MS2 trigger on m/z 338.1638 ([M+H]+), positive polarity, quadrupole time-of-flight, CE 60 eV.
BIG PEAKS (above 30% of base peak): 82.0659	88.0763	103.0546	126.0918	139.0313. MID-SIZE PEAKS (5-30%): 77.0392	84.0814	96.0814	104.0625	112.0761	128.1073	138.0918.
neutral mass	337.1557
formula	C17H24ClN3O2
groups	tertiary amine, urea, benzene ring, piperidine, morpholine, aryl chloride
smiles	Cc1ccc(Cl)cc1CNC(=O)N1CCC2OCCN(C)C2C1
